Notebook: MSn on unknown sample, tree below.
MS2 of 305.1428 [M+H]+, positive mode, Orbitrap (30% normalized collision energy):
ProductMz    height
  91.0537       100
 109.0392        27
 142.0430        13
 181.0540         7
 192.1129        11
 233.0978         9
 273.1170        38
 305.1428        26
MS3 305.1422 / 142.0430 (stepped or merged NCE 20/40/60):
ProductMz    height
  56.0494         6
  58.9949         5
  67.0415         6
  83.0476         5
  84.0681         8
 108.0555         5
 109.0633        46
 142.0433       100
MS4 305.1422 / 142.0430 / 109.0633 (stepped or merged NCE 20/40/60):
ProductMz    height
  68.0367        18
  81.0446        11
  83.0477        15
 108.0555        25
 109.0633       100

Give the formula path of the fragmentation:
C15H21N4OS+, minus C10H13NO gives C5H8N3S+, minus HS gives C5H7N3+
1. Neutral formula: C15H20N4OS
2. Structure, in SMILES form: COCc1nsc(N2CCN(Cc3ccccc3)CC2)n1
